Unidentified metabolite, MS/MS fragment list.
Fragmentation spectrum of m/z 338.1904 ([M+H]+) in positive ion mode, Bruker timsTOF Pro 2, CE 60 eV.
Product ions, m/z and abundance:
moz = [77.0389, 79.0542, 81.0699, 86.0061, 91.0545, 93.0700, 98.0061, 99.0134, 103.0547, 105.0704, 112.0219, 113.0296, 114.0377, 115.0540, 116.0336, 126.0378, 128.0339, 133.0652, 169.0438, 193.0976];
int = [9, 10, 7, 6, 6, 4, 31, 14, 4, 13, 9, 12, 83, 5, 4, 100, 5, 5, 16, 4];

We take [M+H]+, so the intact neutral weighs 338.1904 - 1.0073 = 337.1831 Da.
10 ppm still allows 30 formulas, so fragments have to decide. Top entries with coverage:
C17H27N3O2S +2.2 ppm, 97%
C19H25F2NO2 -6.6 ppm, 92%
C10H24FN9OS +6.7 ppm, 93%
C12H25F2N7S -8.6 ppm, 92%
Chosen: C17H27N3O2S. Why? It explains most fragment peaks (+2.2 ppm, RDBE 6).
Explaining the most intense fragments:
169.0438 C7H9N2OS+, loss of C10H19NO
126.0378 C6H8NS+, loss of C11H20N2O2
114.0377 C5H8NS+, loss of C12H20N2O2
99.0134 C4H5NS+, loss of C13H23N2O2
98.0061 C4H4NS+, loss of C13H24N2O2
Interpreted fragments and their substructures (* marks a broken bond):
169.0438 *C(=O)NCC(C)c1nccs1
126.0378 *CC(C)c1nccs1
114.0377 *C(C)c1nccs1
99.0134 *C(*)c1nccs1
Solution: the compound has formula C17H27N3O2S and SMILES CC(CNC(=O)NC1CCOC2(CCCCC2)C1)c1nccs1.
